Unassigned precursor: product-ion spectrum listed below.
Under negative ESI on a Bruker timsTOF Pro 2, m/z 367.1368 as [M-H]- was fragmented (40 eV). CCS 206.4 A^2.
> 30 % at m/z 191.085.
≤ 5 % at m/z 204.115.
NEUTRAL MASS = 368.1440
PRECURSOR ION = C14H27N2O5S2-
FRAGMENTS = 191.085 C7H15N2O2S-
FORMULA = C14H28N2O5S2
RDBE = 2
GROUPS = sulfonamide; piperidine
SMILES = CS(=O)(=O)NCC1CCCN(S(=O)(=O)CCC2CCOCC2)C1
